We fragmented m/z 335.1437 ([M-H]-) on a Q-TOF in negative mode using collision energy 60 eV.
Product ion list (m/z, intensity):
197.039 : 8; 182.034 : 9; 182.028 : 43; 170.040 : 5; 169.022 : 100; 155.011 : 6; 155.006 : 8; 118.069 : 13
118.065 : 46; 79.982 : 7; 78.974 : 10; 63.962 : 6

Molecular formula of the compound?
C17H24N2O3S
Give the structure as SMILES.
NS(=O)(=O)c1ccc(CCNC2C3CCOC3C23CCC3)cc1
